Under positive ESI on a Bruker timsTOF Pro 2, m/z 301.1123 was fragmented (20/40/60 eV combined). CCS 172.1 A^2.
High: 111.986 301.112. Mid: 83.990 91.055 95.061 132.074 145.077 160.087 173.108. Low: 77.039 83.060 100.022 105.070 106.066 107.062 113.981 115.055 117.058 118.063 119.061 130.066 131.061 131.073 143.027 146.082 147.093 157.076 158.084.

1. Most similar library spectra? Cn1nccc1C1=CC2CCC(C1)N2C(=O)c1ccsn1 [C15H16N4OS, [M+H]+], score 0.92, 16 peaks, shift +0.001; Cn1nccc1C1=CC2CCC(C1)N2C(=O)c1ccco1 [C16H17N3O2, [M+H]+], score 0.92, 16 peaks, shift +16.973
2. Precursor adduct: [M+H]+
3. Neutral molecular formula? C15H16N4OS
4. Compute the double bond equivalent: 10
5. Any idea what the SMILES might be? Cn1nccc1C1=CC2CCC(C1)N2C(=O)c1cscn1
